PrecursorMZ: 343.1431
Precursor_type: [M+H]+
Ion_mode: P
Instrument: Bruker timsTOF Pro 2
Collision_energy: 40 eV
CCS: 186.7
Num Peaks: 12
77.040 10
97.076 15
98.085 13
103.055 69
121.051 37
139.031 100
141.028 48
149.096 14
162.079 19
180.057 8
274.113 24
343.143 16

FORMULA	C17H19ClN6
PRECURSOR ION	C17H20ClN6+
SMILES	Clc1ccccc1CCN1CCN(c2ccc3nncn3n2)CC1
